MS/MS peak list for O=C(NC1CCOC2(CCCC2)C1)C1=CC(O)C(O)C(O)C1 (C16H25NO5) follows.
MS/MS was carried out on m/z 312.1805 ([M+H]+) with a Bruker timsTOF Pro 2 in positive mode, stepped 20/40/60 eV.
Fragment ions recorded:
mz[312.1811]=999
mz[230.1030]=431
mz[174.0768]=362
mz[139.1124]=332
mz[95.0861]=257
mz[121.1017]=255
mz[93.0703]=236
mz[156.0662]=190
mz[79.0548]=141
mz[139.0394]=137
mz[83.0496]=131
mz[157.0503]=123
